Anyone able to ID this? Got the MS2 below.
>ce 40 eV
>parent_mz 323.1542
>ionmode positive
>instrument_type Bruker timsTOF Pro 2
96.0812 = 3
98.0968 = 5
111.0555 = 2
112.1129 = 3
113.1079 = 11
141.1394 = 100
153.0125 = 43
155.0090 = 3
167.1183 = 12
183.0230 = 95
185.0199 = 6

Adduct [M+H]+ -> M = 323.1542 - 1.0073 = 322.1469 Da
Searched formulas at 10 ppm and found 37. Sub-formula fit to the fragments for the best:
C15H22N4O2S +1.8 ppm, 93%
C10H17F3N8O -2.5 ppm, 48%
C14H24ClFN2O3 +3.0 ppm, 93%
C13H24FN2O4P +3.6 ppm, 78%
Coverage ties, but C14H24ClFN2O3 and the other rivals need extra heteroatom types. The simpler C15H22N4O2S is right (+1.8 ppm; RDBE 7).
Given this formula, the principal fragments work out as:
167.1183 C9H15N2O+, loss of C6H8N2OS
153.0125 C6H5N2OS+, loss of C9H18N2O
141.1394 C8H17N2+, loss of C7H6N2O2S
113.1079 C6H13N2+, loss of C9H10N2O2S
98.0968 C6H12N+, loss of C9H11N3O2S
Fragmentation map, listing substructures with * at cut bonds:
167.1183 *C(=O)N1CCC2CCC(C1)N2C
153.0125 *Nc1nc2c(s1)COCC2
141.1394 *N1CCC2CCC(C1)N2C
In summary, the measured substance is CN1C2CCC1CN(C(=O)Nc1nc3c(s1)COCC3)CC2, of composition C15H22N4O2S.
